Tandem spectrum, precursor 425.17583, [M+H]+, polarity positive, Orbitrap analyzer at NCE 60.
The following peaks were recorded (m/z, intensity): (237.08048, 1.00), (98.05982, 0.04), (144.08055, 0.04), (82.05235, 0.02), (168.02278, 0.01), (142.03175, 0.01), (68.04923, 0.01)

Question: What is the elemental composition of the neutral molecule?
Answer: C21H24N6O2S
Question: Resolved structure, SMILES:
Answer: O=C(NCCc1c[nH]c2ccccc12)C1CCCN1c1nnc(N2CCCC2=O)s1
